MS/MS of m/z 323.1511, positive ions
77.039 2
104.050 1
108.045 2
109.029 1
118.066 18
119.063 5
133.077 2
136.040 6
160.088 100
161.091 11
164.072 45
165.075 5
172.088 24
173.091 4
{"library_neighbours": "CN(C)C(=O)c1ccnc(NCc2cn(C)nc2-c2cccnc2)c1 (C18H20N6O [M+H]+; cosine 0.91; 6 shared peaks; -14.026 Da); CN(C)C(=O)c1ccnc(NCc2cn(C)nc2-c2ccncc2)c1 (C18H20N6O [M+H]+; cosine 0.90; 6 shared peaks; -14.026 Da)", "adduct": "[M+H]+", "neutral_mass": "322.1430", "formula": "C18H18N4O2", "fragments": "172.088 C10H10N3+; 164.072 C9H10NO2+; 160.088 C9H10N3+; 136.040 C7H6NO2+; 118.066 C8H8N+", "smiles": "n1(C)c(CNc2cccc3c2OCCO3)nnc1-c1ccccc1", "name": "N-[(4-methyl-5-phenyl-4H-1,2,4-triazol-3-yl)methyl]-2,3-dihydro-1,4-benzodioxin-5-amine", "instrument": "Bruker timsTOF Pro 2", "collision_energy": "40 eV", "ccs": "178.4"}
